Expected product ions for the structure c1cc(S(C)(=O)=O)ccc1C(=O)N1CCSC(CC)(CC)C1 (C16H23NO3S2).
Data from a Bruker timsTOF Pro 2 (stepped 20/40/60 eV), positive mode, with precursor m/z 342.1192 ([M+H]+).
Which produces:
<mzs>83.0861 92.0263 93.0341 104.0265 105.0337 120.0212 121.0289 183.0116 200.0383 226.0542 243.0149 260.0418 282.1168 342.1201</mzs>
<intensities>3.2 3.7 12.7 2.6 2.4 2.5 58.9 96.1 6.7 2.4 9.7 8.9 19.0 100.0</intensities>
